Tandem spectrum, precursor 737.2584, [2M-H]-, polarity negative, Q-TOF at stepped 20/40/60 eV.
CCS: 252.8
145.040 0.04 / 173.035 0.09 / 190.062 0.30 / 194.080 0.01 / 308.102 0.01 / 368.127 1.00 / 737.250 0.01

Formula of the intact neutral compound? C19H19N3O5. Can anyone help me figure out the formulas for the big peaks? 368.127 C19H18N3O5-, 190.062 C9H8N3O2-, 173.035 C9H5N2O2-. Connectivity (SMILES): COc1ccc(C(CC(=O)O)NC(=O)Cn2c(=O)[nH]c3ccccc32)cc1. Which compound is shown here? 3-(4-methoxyphenyl)-3-[2-(2-oxo-2,3-dihydro-1H-1,3-benzodiazol-1-yl)acetamido]propanoic acid.
